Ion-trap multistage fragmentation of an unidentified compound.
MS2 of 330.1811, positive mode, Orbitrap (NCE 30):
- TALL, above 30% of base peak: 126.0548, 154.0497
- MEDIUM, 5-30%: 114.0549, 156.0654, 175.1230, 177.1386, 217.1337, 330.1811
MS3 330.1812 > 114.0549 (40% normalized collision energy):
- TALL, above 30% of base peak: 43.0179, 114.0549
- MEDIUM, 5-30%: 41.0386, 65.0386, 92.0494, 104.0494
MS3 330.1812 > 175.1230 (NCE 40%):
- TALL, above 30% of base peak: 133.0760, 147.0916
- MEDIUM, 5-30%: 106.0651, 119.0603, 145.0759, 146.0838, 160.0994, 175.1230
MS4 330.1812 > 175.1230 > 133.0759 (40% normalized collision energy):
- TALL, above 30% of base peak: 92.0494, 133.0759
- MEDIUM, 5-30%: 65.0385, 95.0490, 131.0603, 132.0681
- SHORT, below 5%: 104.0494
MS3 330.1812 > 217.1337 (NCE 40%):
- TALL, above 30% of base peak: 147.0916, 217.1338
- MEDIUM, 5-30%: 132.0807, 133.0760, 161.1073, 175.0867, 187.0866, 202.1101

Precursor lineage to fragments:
C18H24N3O3+ -(C13H16N2O)-> C5H8NO2+
C18H24N3O3+ -(C7H9NO3)-> C11H15N2+ -(C3H6)-> C8H9N2+
C18H24N3O3+ -(C5H7NO2)-> C13H17N2O+
ADDUCT	[M+H]+
FORMULA	C18H23N3O3
SMILES	Cc1cc(COCC(=O)N2c3ccccc3N(C)CCC2C)no1
